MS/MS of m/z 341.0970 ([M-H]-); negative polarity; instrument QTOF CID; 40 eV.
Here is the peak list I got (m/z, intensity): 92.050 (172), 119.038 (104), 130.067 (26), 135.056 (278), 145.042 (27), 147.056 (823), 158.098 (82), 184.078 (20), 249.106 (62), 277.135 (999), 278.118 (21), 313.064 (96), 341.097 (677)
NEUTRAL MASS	342.1038
NEUTRAL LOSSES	C2H4 (ethylene) to 313.064
FORMULA	C18H18N2O3S
GROUPS	amide; sulfonamide; benzene ring; piperidine
SMILES	NS(=O)(=O)c1ccc(C(=O)N2CC3CCC2c2ccccc23)cc1
